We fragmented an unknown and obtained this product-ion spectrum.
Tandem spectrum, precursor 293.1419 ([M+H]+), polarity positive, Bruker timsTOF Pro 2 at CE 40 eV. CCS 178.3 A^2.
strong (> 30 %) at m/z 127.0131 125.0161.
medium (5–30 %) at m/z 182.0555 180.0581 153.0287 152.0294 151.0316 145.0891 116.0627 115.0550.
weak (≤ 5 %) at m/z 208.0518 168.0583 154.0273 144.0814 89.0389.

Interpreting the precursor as [M+H]+ gives M = 293.1419 - 1.0073, i.e. 292.1346 Da.
25 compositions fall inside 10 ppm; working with C16H21ClN2O (+1.3 ppm; RDBE 7).
The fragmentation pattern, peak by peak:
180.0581 C10H11ClN+, loss of C6H11NO
151.0316 C9H8Cl+, loss of C7H14N2O
125.0161 C7H6Cl+, loss of C9H16N2O; chlorobenzyl
116.0627 C9H8+, loss of C7H14ClN2O
115.0550 C9H7+, loss of C7H15ClN2O
For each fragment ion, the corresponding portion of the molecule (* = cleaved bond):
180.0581 *CNC1(c2cccc(Cl)c2)CC1
151.0316 *C1(c2cccc(Cl)c2)CC1
116.0627 *c1cccc(C2(*)CC2)c1
115.0550 *c1cccc(C2(*)CC2)c1
The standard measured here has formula C16H21ClN2O and structure O=C(CNC1(c2cccc(Cl)c2)CC1)NCC1CCC1.
